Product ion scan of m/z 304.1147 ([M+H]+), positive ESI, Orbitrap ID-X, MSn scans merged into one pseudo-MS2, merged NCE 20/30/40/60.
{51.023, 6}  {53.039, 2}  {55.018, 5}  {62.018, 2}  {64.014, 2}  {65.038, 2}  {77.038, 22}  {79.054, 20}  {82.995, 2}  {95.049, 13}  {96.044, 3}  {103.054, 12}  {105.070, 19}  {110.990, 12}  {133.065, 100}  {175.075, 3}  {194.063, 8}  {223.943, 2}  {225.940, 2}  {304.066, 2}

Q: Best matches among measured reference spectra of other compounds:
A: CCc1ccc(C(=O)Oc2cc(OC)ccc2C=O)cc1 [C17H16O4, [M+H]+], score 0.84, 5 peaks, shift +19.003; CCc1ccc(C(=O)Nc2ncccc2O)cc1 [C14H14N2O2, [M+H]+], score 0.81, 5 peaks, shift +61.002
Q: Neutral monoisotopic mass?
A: 303.1071
Q: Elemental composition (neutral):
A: C17H15F2NO2
Q: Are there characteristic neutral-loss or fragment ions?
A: 77.038 = phenyl
Q: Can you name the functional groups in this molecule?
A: amide; benzene ring; aryl fluoride
Q: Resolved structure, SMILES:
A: O=C(CCc1ccc2c(c1)CCO2)Nc1cc(F)ccc1F
